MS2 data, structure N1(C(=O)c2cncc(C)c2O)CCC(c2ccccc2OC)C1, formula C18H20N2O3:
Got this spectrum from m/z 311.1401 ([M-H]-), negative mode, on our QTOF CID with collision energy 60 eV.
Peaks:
# peak_mz,Height
107.0381,100
108.0456,68
121.0526,8
133.0401,9
133.0653,15
160.0767,13
163.0513,6
177.0658,11
